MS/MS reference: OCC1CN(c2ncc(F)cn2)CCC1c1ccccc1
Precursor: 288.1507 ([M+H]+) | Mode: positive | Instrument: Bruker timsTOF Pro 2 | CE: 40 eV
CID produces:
91.055  12;
97.020  6;
117.070  6;
124.031  8;
126.047  30;
129.070  12;
140.062  100;
166.078  53
CCS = 163.8
